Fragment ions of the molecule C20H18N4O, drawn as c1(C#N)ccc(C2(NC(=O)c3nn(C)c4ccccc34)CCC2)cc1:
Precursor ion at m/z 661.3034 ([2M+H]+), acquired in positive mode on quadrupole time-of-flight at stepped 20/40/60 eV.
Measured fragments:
s (>30%) at m/z 159.056 [C9H7N2O+]; 176.082 [C9H10N3O+]; 331.156 [C20H19N4O+].
m (5-30%) at m/z 156.081 [C11H10N+].
w (<5%) at m/z 129.071 [C10H9+].
Collision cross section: 247.6
